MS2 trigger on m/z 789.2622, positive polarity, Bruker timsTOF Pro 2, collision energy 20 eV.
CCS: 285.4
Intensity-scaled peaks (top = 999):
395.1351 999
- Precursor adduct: [2M+H]+
- Molecular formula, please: C20H18N4O5
